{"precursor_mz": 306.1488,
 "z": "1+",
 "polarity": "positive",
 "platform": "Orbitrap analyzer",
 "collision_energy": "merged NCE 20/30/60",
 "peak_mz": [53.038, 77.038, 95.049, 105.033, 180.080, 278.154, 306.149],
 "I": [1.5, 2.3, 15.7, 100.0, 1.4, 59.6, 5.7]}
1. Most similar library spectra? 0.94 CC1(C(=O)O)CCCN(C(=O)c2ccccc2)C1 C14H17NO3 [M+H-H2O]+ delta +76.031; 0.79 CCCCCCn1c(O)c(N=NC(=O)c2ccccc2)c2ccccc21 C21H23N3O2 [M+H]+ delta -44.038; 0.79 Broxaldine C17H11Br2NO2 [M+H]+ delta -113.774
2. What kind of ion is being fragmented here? [M+H-H2O]+
3. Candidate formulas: C20H21NO3 (-0.2 ppm), C18H23F2NS (+0.5 ppm), C10H19F2N7O3 (+1.1 ppm); 18 CHNOPSFCl formulas within 5 ppm
4. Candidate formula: C20H21NO3
5. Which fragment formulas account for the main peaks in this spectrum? 278.154 C19H20NO+; 105.033 C7H5O+; 95.049 C6H7O+
6. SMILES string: O=C(OC1(C(=O)Nc2ccccc2)CCCCC1)c1ccccc1
